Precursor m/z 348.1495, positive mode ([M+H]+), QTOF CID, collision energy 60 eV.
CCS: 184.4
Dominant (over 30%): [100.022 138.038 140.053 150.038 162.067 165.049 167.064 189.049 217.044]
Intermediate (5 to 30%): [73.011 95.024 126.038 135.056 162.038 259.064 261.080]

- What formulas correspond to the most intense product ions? 165.049 C8H9N2S+; 150.038 C8H8NS+; 100.022 C4H6NS+
- Looking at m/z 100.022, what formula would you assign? C4H6NS+
- What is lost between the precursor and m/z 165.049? C8H13N3O2
- What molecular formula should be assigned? C16H21N5O2S
- Enter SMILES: CCOc1cc(N2CCC(NC(C)=O)(c3nc(C)cs3)C2)ncn1
